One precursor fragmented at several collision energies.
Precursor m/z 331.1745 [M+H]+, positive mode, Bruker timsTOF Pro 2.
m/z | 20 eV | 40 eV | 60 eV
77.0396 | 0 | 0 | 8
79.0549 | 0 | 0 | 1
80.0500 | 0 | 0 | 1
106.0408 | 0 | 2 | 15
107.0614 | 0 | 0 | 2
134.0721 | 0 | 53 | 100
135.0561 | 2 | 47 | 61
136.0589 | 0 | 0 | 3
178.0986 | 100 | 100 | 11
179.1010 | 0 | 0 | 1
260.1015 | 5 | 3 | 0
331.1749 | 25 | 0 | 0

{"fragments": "178.0986 C9H12N3O+, 135.0561 C7H7N2O+", "formula": "C15H21F3N4O", "name": "1-{1H,4H,5H,6H-cyclopenta[c]pyrazole-3-carbonyl}-2,2-dimethyl-4-(2,2,2-trifluoroethyl)piperazine", "smiles": "CC1(C)CN(CC(F)(F)F)CCN1C(=O)c1n[nH]c2c1CCC2"}
